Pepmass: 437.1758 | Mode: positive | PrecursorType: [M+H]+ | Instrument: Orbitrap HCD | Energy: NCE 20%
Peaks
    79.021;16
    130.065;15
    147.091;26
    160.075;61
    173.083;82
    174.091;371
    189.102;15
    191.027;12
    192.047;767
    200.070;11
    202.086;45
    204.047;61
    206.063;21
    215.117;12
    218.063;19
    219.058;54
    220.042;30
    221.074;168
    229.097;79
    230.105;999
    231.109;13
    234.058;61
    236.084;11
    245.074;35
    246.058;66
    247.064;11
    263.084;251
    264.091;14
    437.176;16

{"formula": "C22H24N6O2S", "smiles": "CCc1ccccc1-n1nnnc1SCC(=O)NCCc1c[nH]c2cc(OC)ccc12"}
